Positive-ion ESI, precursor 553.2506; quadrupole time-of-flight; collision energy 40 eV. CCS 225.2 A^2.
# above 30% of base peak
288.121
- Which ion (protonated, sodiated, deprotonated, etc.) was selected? [2M+Na]+
- Top-ranked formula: C14H19NO4
- Write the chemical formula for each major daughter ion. 288.121 C14H19NNaO4+
